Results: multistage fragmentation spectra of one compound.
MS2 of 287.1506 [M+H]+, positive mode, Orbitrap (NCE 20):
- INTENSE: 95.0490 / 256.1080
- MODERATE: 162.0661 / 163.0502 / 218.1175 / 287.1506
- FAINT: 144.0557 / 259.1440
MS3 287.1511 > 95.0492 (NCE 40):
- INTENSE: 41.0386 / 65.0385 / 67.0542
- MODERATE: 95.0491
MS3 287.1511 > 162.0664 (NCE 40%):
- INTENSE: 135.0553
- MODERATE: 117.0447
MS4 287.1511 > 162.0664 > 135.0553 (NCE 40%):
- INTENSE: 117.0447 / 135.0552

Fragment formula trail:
C15H19N4O2+ -(C9H12N4O)-> C6H7O+
C15H19N4O2+ -(C7H11NO)-> C8H8N3O+ -(CHN)-> C7H7N2O+
FORMULA: C15H18N4O2
SMILES: CNC(=O)C1CCCC1NC(=O)c1ccc2[nH]ccc2n1
